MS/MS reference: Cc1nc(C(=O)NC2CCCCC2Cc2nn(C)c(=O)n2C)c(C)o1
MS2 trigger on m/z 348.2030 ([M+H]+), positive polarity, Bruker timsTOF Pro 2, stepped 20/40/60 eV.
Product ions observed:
s [over 30%]	348.2036; 208.1455; 126.0670
m [5 to 30%]	141.0668; 124.0403; 81.0705
w [up to 5%]	180.1139; 140.0826; 128.0825; 82.0291
Ion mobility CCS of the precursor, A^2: 186.8
